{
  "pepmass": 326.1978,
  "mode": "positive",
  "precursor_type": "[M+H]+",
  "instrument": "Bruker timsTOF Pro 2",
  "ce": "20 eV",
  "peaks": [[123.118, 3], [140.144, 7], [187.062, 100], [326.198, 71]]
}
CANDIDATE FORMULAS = C18H23N5O (+0.8 ppm), C18H31NS2 (+2.2 ppm), C12H28ClN5O3 (+7.6 ppm); 22 CHNOPSFCl formulas within 10 ppm
FORMULA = C18H23N5O
FRAGMENTS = 187.062 C9H7N4O+; 140.144 C9H18N+
SMILES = CC(C)C1N(C(=O)Nc2ccc(-n3cccn3)nc2)CC12CCC2
